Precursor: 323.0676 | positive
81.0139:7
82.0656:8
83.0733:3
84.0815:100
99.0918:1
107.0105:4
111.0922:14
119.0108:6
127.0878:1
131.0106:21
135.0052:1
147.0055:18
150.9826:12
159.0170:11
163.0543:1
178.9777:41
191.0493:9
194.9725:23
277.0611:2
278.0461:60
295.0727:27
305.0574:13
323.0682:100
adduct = [M+H]+
formula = C12H13F3N2O3S
smiles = C1CCNC(=O)C(NS(=O)(=O)c2ccc(F)c(F)c2F)C1
instrument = Bruker timsTOF Pro 2
collision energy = stepped 20/40/60 eV
ccs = 163.5
